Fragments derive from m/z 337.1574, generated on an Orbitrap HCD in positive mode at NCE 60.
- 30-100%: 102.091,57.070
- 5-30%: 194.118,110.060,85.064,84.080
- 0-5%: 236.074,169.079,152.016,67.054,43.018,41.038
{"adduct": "[M+H]+", "formula": "C17H24N2O3S", "groups": "amide; aniline nitrogen; benzene ring", "smiles": "CC(C)(C)C(=O)NC(=S)Nc1ccc(OCC2CCCO2)cc1"}
